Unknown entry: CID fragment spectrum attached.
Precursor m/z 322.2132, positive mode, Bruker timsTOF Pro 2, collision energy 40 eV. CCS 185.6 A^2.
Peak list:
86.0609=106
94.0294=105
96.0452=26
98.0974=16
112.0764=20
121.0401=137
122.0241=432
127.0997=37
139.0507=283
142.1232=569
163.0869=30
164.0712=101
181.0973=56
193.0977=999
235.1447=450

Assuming [M+H]+, subtracting the adduct gives 322.2132 - 1.0073 = 321.2059 Da for the neutral.
10 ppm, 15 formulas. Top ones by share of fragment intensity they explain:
C10H27N9OS 0.0 ppm, 19%
C17H27N3O3 +2.1 ppm, 94%
C12H28ClN7O +4.8 ppm, 34%
C11H28N7O2P +5.3 ppm, 23%
C10H24FN9O2 +6.9 ppm, 34%
Looks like C17H27N3O3 is the answer: fragments fit, +2.1 ppm, RDBE 6.
Fragment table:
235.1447 C13H19N2O2+, loss of morpholine (C4H9NO)
193.0977 C10H13N2O2+, loss of C7H15NO
142.1232 C8H16NO+, loss of C9H12N2O2
139.0507 C6H7N2O2+, loss of C11H21NO
122.0241 C6H4NO2+, loss of C11H24N2O
It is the C17H27N3O3 compound drawn as CC(C)Oc1cncc(C(=O)NC(C)(C)CN2CCOCC2)c1.
